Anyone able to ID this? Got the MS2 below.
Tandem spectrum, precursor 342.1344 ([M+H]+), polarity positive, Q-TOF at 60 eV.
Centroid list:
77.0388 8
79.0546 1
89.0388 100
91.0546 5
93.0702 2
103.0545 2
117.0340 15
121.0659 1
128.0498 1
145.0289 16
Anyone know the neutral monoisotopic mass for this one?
341.1263
Give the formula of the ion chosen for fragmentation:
C19H20NO5+
Annotate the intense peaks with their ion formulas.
145.0289 C9H5O2+, 117.0340 C8H5O+, 91.0546 C7H7+, 89.0388 C7H5+, 77.0388 C6H5+
What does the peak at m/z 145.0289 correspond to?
C9H5O2+
What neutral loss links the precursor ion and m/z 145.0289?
C10H15NO3
Substructure-indicative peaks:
77.0388 = phenyl
What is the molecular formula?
C19H19NO5
Degree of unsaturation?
11
Structural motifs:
ester, amide, methoxy, benzene ring, piperidine
Putative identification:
methyl 6-(1-oxo-1H-isochromene-3-carbonyl)-6-azaspiro[2.5]octane-1-carboxylate
Canonical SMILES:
COC(=O)C1CC12CCN(C(=O)c1cc3ccccc3c(=O)o1)CC2
